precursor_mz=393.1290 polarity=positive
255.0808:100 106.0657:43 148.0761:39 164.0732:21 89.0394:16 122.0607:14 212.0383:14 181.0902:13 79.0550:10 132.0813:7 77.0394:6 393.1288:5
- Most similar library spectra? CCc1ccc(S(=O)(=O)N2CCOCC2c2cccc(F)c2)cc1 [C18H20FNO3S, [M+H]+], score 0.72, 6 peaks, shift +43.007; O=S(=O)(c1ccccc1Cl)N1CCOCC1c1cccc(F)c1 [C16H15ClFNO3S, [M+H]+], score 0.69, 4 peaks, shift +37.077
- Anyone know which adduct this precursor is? [M+H]+
- State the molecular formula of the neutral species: C19H21FN2O4S
- Give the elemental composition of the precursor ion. C19H22FN2O4S+
- Product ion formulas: 148.0761 C9H10NO+, 132.0813 C9H10N+
- Canonical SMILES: CC(=O)NCc1ccc(S(=O)(=O)N2CCOCC2c2cccc(F)c2)cc1
- MS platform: Bruker timsTOF Pro 2
- Which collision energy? stepped 20/40/60 eV
- Collision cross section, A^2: 189.6
